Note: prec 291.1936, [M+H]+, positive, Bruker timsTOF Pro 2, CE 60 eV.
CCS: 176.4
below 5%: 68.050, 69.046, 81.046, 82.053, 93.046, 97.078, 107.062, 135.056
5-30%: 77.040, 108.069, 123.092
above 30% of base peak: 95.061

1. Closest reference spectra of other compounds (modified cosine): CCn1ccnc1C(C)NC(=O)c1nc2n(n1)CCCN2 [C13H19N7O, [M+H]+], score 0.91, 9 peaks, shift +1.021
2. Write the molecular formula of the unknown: C14H22N6O
3. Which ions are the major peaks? 123.092 C7H11N2+; 108.069 C6H8N2+; 95.061 C5H7N2+
4. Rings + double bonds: 7
5. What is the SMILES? CCn1ccnc1C(C)NC(=O)c1cc(C(C)(C)N)n[nH]1
